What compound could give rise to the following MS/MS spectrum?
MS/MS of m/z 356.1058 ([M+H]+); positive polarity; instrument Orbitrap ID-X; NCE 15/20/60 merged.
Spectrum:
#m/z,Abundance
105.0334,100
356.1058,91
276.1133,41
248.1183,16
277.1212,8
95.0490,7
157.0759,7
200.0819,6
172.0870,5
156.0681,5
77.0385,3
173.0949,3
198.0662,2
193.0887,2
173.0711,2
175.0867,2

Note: [M+H]+ assumed; M = 356.1058 - 1.0073 = 355.0985 Da.
Even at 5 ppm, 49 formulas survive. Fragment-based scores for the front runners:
C18H17N3O3S -1.5 ppm, 100%
C9H19FN7O3PS -1.8 ppm, 100%
C10H19ClFN7O2S -2.3 ppm, 91%
C10H16ClF2N7O3 +3.9 ppm, 84%
Fragment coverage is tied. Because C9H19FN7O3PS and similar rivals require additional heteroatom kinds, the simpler C18H17N3O3S is chosen (-1.5 ppm; RDBE 12).
Annotated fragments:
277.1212 C17H15N3O+, loss of CH3O2S
276.1133 C17H14N3O+, loss of CH4O2S
248.1183 C16H14N3+, loss of C2H4O3S
200.0819 C11H10N3O+, loss of C7H8O2S
172.0870 C10H10N3+, loss of C8H8O3S
157.0759 C10H9N2+, loss of C8H9NO3S
105.0334 C7H5O+, loss of C11H13N3O2S; benzoyl
These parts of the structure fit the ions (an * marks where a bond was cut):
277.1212 *c1ccc(C(=O)Nc2cccc(-c3nccn3C)c2)cc1
276.1133 *c1ccc(C(=O)Nc2cccc(-c3nccn3C)c2)cc1
200.0819 *C(=O)Nc1cccc(-c2nccn2C)c1
172.0870 *Nc1cccc(-c2nccn2C)c1
The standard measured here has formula C18H17N3O3S and structure Cn1ccnc1-c1cccc(NC(=O)c2ccc(S(C)(=O)=O)cc2)c1.
